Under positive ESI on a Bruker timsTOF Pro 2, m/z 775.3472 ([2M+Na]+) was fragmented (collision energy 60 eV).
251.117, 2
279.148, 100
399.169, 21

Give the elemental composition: C23H24N2O3
Parent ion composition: C46H48N4NaO6+
Assign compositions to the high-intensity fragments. 399.169 C23H24N2NaO3+; 279.148 C16H20N2NaO+
Structure, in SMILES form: O=C(C1CCCN1C(=O)c1ccccc1O)N1CC2(CCC2)c2ccccc21
